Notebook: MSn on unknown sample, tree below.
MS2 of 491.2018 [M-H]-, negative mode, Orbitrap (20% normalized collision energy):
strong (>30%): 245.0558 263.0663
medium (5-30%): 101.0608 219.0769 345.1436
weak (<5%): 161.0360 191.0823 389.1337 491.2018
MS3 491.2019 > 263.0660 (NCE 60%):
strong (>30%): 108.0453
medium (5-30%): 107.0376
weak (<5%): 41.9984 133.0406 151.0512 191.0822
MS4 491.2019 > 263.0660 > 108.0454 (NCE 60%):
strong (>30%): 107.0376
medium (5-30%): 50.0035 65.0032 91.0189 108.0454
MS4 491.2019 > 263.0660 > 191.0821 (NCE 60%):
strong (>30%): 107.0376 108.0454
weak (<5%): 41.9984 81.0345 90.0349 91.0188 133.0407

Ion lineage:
C24H31N2O9- -(C12H20O4)-> C12H11N2O5- -(C6H5NO4)-> C6H6NO-
C24H31N2O9- -(C12H20O4)-> C12H11N2O5- -(C2O3)-> C10H11N2O2-
Based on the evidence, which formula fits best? C24H32N2O9
Chemical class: Benzoic acids and derivatives
Output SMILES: CC=C(NC(=O)c1cccc(NC=O)c1O)C(=O)OC(C)C(OC(=O)C(C)CC)C(CC)C(=O)O
